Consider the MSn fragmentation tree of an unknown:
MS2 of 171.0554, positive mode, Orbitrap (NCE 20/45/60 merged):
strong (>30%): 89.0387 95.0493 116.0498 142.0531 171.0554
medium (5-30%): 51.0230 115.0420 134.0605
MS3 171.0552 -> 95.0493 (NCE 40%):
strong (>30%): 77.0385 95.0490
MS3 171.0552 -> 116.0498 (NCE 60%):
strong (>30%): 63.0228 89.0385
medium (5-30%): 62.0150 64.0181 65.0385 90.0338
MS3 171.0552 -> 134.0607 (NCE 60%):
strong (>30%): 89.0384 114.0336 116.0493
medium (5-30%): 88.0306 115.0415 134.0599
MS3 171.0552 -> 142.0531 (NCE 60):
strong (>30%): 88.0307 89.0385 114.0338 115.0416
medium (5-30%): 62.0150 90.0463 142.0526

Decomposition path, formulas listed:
C10H7N2O+ -(C2HNO)-> C8H6N+
C10H7N2O+ -(CHO)-> C9H6N2+
Question: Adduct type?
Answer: [M+H-H2O]+
Question: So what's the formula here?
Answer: C10H8N2O2
Question: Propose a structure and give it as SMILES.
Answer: O=C(O)c1ccn(-c2ccccc2)n1
Question: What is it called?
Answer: 1-phenyl-1H-pyrazole-3-carboxylic acid
